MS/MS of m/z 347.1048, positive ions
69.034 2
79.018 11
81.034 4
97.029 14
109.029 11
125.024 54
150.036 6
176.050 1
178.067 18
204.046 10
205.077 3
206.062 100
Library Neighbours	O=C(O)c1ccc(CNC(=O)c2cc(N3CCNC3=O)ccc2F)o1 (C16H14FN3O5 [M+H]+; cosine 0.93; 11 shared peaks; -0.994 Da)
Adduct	[M+H]+
Formula	C17H15FN2O5
Fragments	206.062 C11H9FNO2+, 178.067 C10H9FNO+, 125.024 C6H5O3+
Groups	carboxylic acid, amide, lactam, benzene ring, furan, aryl fluoride
Smiles	O=C(O)c1ccc(CNC(=O)c2cc(N3CCCC3=O)ccc2F)o1
Name	5-({[2-fluoro-5-(2-oxopyrrolidin-1-yl)phenyl]formamido}methyl)furan-2-carboxylic acid
Instrument	Bruker timsTOF Pro 2
Collision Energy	40 eV
